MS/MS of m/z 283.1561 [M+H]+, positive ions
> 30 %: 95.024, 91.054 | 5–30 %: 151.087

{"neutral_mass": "282.1481", "candidate_formulas": "C16H18N4O (+2.7 ppm), C12H26O5S (-4.5 ppm), C11H24FN2O3P (-7.2 ppm); 19 CHNOPSFCl formulas within 10 ppm", "formula": "C16H18N4O", "fragments": "91.054 C7H7+", "groups": "benzene ring; pyrazole", "smiles": "CC(C)Cn1cc(-c2nc(Cc3ccccc3)no2)cn1", "instrument": "Bruker timsTOF Pro 2", "collision_energy": "40 eV", "ccs": "171.2"}
